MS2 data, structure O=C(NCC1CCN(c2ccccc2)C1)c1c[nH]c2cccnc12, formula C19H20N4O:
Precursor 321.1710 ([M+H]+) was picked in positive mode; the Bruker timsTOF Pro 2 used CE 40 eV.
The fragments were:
[106.066, 3] [C7H8N+], [117.046, 3] [C7H5N2+], [132.081, 3] [C9H10N+], [145.040, 100] [C8H5N2O+], [147.054, 5] [C8H7N2O+], [158.072, 7] [C9H8N3+], [158.097, 7] [C11H12N+], [160.113, 26] [C11H14N+], [177.139, 12] [C11H17N2+]
CCS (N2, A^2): 176.7
